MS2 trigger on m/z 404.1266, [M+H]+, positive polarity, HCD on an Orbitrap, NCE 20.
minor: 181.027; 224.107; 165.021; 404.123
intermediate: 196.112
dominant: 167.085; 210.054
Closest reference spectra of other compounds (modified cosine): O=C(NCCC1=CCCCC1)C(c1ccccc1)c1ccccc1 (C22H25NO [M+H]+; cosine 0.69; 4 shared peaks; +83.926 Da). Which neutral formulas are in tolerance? C22H18ClN5O (-1.6 ppm), C20H22NO6P (+2.1 ppm), C10H20F6N5O3P (-3.7 ppm); 79 CHNOPSFCl formulas within 5 ppm. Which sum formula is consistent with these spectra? C22H18ClN5O. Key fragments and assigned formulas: 210.054 C8H9ClN5+, 196.112 C14H14N+, 167.085 C13H11+. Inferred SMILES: O=C(NCc1nnnn1-c1ccc(Cl)cc1)C(c1ccccc1)c1ccccc1.
